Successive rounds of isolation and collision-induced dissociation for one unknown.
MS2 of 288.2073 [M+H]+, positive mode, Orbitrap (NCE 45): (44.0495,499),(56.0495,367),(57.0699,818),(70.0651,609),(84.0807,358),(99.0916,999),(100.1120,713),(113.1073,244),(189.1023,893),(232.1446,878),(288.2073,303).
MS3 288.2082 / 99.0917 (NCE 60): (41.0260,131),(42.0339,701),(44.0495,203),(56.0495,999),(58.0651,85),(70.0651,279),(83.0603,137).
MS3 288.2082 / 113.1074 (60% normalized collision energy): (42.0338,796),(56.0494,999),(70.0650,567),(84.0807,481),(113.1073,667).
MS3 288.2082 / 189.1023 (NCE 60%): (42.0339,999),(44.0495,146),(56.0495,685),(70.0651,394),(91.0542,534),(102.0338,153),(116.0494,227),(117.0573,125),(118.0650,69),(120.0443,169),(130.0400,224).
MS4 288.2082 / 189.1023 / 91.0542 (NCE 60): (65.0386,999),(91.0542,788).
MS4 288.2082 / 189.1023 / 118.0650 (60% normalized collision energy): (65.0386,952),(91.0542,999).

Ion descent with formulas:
C17H26N3O+, minus C12H15NO gives C5H11N2+
C17H26N3O+, minus C11H13NO gives C6H13N2+
C17H26N3O+, minus C6H13N gives C11H13N2O+, minus C4H6N2O gives C7H7+
C17H26N3O+, minus C6H13N gives C11H13N2O+, minus C3H5NO gives C8H8N+
FORMULA	C17H25N3O
SMILES	CC(C)CN1CCN(CCOc2cccc(C#N)c2)CC1
